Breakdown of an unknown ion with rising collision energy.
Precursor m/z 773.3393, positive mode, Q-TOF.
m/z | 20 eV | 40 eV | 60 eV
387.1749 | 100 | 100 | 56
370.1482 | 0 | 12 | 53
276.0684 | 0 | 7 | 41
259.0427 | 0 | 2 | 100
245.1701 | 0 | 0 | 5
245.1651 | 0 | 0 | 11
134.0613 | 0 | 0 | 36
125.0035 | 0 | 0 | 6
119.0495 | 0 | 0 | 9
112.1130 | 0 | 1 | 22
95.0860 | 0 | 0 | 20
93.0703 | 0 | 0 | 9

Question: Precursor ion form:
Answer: [2M+H]+
Question: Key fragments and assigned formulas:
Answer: 370.1482 C21H24NO3S+; 259.0427 C14H11O3S+; 245.1651 C15H21N2O+; 134.0613 C8H8NO+; 112.1130 C7H14N+; 95.0860 C7H11+
Question: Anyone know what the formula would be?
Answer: C21H26N2O3S
Question: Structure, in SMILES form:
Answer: NCC1CCC(NC(=O)c2cccc(CS(=O)(=O)c3ccccc3)c2)CC1
